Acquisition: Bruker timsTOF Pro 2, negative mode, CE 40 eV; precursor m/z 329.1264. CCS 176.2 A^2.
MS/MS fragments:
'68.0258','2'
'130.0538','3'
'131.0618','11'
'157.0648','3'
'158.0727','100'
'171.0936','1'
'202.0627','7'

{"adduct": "[M-H]-", "formula": "C16H18N4O4", "smiles": "Cc1cc(-n2cncn2)ccc1C(=O)N1CCOC(CC(=O)O)C1"}
